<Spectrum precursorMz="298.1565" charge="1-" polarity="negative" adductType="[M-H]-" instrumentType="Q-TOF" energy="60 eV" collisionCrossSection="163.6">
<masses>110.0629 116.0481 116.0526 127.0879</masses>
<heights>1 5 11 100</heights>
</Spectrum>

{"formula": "C17H21N3O2", "fragments": "127.0879 C6H11N2O-", "smiles": "NC(=O)C1CCCN(C(=O)CCc2c[nH]c3ccccc23)C1", "name": "1-[3-(1H-indol-3-yl)propanoyl]piperidine-3-carboxamide"}
